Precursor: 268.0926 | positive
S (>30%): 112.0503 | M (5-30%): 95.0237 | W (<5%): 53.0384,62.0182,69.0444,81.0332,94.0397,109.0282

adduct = [M+H]+
candidate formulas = C11H13N3O5 (-0.7 ppm), C14H18ClNS (+1.8 ppm), C11H19ClFNOS (-2.5 ppm), C6H13F4N3O4 (+4.1 ppm), C12H14FN3OS (+4.4 ppm); 10 CHNOPSFCl formulas within 5 ppm
formula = C11H13N3O5
fragments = 112.0503 C4H6N3O+; 95.0237 C4H3N2O+; 69.0444 C3H5N2+
class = Pyrimidine nucleosides
name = ethynylcytidine
smiles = C#CC1(O)C(CO)OC(n2ccc(N)nc2=O)C1O
instrument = Orbitrap ID-X
collision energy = 60% (normalized)
